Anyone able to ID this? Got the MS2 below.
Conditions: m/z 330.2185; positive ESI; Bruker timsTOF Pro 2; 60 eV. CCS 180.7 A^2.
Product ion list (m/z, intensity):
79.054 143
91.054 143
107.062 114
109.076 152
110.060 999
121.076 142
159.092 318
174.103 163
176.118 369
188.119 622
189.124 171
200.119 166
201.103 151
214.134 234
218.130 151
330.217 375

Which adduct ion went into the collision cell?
[M+H]+
Empirical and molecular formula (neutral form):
C19H27N3O2
Connectivity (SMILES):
OC1CN(c2nc(C3CC3)nc3c2CCC3)CC2(CCOCC2)C1
